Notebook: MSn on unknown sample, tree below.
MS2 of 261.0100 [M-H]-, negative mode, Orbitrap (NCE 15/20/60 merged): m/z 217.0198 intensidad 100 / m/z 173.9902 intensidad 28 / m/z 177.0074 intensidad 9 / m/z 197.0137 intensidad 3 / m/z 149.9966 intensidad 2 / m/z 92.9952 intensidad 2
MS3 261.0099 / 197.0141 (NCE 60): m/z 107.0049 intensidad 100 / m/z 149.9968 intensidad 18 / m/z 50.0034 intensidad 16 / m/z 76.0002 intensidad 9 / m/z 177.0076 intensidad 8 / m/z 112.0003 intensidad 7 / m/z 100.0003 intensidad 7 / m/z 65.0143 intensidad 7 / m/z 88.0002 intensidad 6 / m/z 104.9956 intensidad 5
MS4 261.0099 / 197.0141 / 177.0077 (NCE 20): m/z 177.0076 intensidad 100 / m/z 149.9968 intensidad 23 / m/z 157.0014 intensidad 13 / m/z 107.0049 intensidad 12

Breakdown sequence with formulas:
C7H3F6N2O2-, minus CHFO2 gives C6H2F5N2-, minus FH gives C6HF4N2-
What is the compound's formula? C7H4F6N2O2
Suggested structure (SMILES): Cn1nc(C(F)(F)F)c(C(=O)O)c1C(F)(F)F
